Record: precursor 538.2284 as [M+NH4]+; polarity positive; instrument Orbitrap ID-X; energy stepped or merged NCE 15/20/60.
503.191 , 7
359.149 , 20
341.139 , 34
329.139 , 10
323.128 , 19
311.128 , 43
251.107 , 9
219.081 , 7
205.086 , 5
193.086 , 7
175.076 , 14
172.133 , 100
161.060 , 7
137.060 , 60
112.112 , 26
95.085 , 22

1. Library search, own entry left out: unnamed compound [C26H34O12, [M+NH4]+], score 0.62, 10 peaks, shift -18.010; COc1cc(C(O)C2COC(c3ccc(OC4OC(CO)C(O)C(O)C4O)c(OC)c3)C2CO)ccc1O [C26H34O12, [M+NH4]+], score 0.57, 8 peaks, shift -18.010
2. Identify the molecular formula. C26H32O11
3. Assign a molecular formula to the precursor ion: C26H36NO11+
4. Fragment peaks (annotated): 359.149 C20H23O6+; 341.139 C20H21O5+; 329.139 C19H21O5+; 323.128 C20H19O4+; 311.128 C19H19O4+; 251.107 C17H15O2+; 175.076 C11H11O2+; 137.060 C8H9O2+
5. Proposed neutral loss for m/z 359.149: C6H13NO5
6. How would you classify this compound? Phenylpropanoids and polyketides / 2-arylbenzofuran flavonoids
7. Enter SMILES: COc1cc(C2Oc3c(OC)cc(C=CCO)cc3C2CO)ccc1OC1OC(CO)C(O)C(O)C1O
8. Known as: Dehydrodiconiferyl alcohol 4-O-beta-D-glucopyranoside
9. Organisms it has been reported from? Pedicularis torta, Pedicularis longiflora
